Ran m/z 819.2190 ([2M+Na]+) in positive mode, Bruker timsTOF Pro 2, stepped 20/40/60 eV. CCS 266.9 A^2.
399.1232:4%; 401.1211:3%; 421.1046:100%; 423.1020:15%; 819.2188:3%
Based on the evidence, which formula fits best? C20H19ClN4O3.
